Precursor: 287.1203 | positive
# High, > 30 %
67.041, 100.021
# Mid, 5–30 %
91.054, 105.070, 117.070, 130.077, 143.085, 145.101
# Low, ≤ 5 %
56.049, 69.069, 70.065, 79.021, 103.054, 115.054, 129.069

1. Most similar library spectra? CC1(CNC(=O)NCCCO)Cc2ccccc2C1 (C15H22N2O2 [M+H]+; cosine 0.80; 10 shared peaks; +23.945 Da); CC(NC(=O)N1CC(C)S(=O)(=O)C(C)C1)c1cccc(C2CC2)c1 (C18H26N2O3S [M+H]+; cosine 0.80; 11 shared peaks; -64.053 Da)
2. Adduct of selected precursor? [M+H-H2O]+
3. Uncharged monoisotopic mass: 304.1245
4. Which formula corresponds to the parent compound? C16H20N2O2S
5. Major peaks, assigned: 145.101 C11H13+, 117.070 C9H9+, 100.021 C4H6NS+, 91.054 C7H7+, 67.041 C4H5N+
6. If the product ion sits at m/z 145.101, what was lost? C5H6N2OS
7. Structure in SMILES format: c1ccc(NC(=O)NCC(C)(O)CCc2ccccc2)s1
8. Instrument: Orbitrap ID-X
9. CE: NCE 60%
